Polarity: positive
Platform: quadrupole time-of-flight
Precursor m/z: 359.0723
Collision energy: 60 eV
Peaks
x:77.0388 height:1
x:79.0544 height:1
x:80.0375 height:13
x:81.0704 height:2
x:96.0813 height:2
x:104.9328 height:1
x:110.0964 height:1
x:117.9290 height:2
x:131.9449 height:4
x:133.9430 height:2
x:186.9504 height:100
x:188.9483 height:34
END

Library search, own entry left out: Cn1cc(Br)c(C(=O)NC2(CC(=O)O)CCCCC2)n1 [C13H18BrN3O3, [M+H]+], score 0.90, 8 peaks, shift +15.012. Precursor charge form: [M+H]+. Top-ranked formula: C13H19BrN4O3. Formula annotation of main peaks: 186.9504 C5H4BrN2O+, 80.0375 C4H4N2+. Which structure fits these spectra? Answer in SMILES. CNC(=O)CC1(O)CCCN(C(=O)c2nn(C)cc2Br)C1.
